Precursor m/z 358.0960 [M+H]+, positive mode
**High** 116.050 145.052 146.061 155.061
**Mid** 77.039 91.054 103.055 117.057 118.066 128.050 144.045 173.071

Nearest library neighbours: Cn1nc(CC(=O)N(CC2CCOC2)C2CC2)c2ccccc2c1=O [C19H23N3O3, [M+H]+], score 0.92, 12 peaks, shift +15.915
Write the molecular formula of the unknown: C18H16ClN3O3
PRECURSOR_FORMULA: C18H17ClN3O3+
Which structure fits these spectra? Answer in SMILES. COc1ccc(NC(=O)Cc2nn(C)c(=O)c3ccccc23)cc1Cl
Instrument: Bruker timsTOF Pro 2
Collision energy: 60 eV
CCS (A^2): 184.7
